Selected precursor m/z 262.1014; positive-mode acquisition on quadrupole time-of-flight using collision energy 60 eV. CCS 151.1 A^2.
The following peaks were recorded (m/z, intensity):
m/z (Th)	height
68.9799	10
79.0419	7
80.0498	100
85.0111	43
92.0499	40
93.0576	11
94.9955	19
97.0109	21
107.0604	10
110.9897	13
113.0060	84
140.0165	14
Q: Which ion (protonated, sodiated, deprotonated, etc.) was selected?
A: [M+H]+
Q: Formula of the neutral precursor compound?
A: C13H15N3OS
Q: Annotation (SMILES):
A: CN(Cc1ccncc1)Cc1cc(C(N)=O)cs1
